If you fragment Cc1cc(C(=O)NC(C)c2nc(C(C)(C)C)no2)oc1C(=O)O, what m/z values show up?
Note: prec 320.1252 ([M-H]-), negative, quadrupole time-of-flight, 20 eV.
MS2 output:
peak|mz|INTENSITY
1|124.0408|71
2|149.0725|137
3|150.0567|87
4|177.0674|412
5|219.0657|26
6|220.1089|70
7|246.1379|66
8|276.1360|999
